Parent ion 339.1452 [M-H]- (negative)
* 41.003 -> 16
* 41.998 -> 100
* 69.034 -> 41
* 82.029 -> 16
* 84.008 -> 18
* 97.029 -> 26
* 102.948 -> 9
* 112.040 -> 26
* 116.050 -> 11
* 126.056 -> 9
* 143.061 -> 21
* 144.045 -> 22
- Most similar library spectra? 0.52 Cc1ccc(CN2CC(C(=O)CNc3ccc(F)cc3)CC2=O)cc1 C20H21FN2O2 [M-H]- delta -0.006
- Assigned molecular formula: C18H20N4O3
- Structure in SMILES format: Cc1noc(C)c1CC(=O)NCC(O)c1ccc(-n2cccn2)cc1
- MS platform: Orbitrap ID-X
- Energy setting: 60% (normalized)
